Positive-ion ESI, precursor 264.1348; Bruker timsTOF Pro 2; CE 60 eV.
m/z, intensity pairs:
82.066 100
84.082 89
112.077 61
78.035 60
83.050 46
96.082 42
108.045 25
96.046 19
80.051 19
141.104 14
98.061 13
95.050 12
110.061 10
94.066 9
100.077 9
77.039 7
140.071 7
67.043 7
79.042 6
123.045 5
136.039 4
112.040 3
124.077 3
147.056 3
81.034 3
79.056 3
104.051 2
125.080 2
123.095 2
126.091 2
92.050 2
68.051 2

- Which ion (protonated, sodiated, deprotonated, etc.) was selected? [M+H]+
- Deduce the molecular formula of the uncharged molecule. C13H17N3O3
- What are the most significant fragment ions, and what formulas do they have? 112.077 C6H10NO+, 84.082 C5H10N+, 82.066 C5H8N+
- Which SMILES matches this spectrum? CC1CN(C(=O)COc2cccnc2)CC1C(N)=O
